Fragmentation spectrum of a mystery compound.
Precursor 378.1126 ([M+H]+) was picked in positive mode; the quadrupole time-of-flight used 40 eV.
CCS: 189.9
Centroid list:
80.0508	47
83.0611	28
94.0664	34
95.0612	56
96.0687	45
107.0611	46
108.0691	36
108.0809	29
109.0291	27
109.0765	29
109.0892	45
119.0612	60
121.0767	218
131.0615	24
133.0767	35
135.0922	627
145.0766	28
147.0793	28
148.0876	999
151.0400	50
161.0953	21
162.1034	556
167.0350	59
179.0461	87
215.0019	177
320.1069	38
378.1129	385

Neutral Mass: 377.1045
Formula: C17H19N3O5S
Rdbe: 10
Groups: carboxylic acid; sulfonamide; benzene ring; pyrazole
Smiles: Cn1nccc1C1=CCN(S(=O)(=O)c2ccc(OCC(=O)O)cc2)CC1
